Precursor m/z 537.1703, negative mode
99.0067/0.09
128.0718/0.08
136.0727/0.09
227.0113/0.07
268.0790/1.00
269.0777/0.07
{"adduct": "[2M-H]-", "formula": "C10H14F3NO4", "smiles": "O=C(O)C1CCCCN1C(=O)COCC(F)(F)F", "instrument": "Bruker timsTOF Pro 2", "collision_energy": "20/40/60 eV combined", "ccs": "221.3"}
